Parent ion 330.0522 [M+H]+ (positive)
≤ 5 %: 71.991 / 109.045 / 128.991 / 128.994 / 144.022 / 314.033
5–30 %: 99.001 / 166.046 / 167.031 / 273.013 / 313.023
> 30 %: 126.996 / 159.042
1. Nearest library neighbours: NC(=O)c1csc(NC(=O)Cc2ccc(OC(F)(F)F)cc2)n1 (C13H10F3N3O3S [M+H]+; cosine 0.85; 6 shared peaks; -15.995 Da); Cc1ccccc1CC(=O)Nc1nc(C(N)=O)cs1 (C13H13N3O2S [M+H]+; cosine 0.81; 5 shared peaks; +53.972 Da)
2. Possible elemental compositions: C13H10F3N3O2S (+1.0 ppm), C10H11F4N3O3S (-2.4 ppm), C12H9F2N3O6 (-3.1 ppm), C14H9FN5O2P (-8.7 ppm), C9H6F3N9S (+9.2 ppm); 89 CHNOPSFCl formulas within 10 ppm
3. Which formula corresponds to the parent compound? C13H10F3N3O2S
4. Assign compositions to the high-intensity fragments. 159.042 C8H6F3+; 126.996 C4H3N2OS+; 99.001 C3H3N2S+
5. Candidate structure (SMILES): NC(=O)c1csc(NC(=O)Cc2cccc(C(F)(F)F)c2)n1
6. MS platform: Bruker timsTOF Pro 2
7. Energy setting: 40 eV
8. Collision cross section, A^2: 172.0
